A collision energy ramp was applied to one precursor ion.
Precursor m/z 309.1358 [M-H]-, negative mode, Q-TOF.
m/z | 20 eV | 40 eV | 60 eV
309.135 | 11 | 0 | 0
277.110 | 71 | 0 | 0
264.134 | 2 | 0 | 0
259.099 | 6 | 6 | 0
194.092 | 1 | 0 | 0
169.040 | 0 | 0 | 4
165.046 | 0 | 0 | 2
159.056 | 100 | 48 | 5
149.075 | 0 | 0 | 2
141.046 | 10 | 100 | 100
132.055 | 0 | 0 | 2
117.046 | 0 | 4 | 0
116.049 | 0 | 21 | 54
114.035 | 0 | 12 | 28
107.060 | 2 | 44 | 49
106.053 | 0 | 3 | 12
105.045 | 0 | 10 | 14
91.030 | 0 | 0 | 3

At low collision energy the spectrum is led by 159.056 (C9H7N2O-); at high energy, 141.046 (C9H5N2-) takes over.
- Fragment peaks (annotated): 277.110 C16H13N4O-, 159.056 C9H7N2O-, 141.046 C9H5N2-, 116.049 C8H6N-, 114.035 C8H4N-, 107.060 C6H7N2-, 106.053 C6H6N2-, 105.045 C6H5N2-
- Deduce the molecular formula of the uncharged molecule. C17H18N4O2
- Proposed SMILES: COC1CC(c2ncc[nH]2)N(C(=O)c2cccc3cc[nH]c23)C1
